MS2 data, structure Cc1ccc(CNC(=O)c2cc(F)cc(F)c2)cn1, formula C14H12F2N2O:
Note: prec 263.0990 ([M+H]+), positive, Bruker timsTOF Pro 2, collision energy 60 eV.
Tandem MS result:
63.023 (4)
77.039 (37)
78.034 (7)
79.054 (14)
80.049 (4)
92.050 (20)
94.065 (20)
106.066 (57)
107.073 (38)
113.020 (100)
121.076 (15)
141.018 (26)
203.054 (2)
Collision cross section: 162.9
